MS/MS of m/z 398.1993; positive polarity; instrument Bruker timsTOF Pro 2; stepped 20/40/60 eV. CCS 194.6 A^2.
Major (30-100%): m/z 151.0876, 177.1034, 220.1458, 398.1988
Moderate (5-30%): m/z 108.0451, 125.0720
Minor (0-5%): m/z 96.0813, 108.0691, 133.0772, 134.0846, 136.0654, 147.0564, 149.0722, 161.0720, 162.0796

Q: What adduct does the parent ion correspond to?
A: [M+H]+
Q: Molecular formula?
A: C21H24FN5O2
Q: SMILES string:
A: COc1ccnc(N2CCN(C(C)c3nc(-c4ccc(C)c(F)c4)no3)CC2)c1
